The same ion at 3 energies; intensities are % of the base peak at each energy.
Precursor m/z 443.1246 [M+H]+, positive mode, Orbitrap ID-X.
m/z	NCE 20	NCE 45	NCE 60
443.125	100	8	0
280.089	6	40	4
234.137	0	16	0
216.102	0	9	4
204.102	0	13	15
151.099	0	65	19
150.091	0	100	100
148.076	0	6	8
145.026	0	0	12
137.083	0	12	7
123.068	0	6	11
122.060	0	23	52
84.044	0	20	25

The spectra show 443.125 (C20H22F3N2O4S+) as the strongest signal at low energy, with 150.091 (C9H12NO+) taking its place at high energy.
Q: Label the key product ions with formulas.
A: 204.102 C12H14NO2+; 151.099 C9H13NO+; 150.091 C9H12NO+; 145.026 C7H4F3+; 137.083 C8H11NO+; 123.068 C7H9NO+; 122.060 C7H8NO+; 84.044 C4H6NO+
Q: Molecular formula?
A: C20H21F3N2O4S
Q: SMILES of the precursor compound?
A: CCOc1ccc(N2CC(CNS(=O)(=O)c3ccccc3C(F)(F)F)CC2=O)cc1
